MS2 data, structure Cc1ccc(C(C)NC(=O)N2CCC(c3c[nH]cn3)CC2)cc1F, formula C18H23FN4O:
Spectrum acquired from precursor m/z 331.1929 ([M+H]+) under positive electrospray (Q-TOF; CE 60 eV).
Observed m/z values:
#mass/charge  int  Annotation
135.092  100  C8H11N2+
115.055  77  C9H7+
91.055  76  C7H7+
81.046  72
107.061  58  C6H7N2+
108.081  49  C7H10N+
178.098  43  C9H12N3O+
95.061  39  C5H7N2+
117.070  34  C9H9+
137.076  31  C9H10F+
118.066  29
93.058  29
80.050  28
120.069  27  C7H8N2+
119.062  22
121.076  21  C7H9N2+
150.103  15  C8H12N3+
106.053  12
133.076  12  C8H9N2+
135.061  11  C9H8F+
Ion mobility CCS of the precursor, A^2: 173.3
